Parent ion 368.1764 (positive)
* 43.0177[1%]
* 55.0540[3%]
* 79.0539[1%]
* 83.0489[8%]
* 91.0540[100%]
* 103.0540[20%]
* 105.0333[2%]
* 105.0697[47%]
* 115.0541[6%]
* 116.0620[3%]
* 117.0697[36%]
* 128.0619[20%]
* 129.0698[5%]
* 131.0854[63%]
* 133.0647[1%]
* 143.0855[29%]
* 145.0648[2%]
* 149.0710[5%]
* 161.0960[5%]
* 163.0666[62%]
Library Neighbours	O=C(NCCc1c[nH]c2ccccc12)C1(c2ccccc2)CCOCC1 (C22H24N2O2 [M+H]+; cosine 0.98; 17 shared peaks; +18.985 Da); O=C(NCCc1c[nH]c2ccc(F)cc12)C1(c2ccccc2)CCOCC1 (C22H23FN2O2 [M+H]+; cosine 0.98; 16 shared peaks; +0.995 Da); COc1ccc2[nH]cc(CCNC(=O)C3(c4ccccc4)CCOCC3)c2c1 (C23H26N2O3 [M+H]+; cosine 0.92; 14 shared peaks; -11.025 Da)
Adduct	[M+H]+
Formula	C21H22FN3O2
Fragments	163.0666 C9H8FN2+; 143.0855 C11H11+; 131.0854 C10H11+; 117.0697 C9H9+; 105.0697 C8H9+; 103.0540 C8H7+; 91.0540 C7H7+; 83.0489 C5H7O+
Smiles	Cn1c(CNC(=O)C2(c3ccccc3)CCOCC2)nc2cc(F)ccc21
Instrument	Orbitrap ID-X
Collision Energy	NCE 60
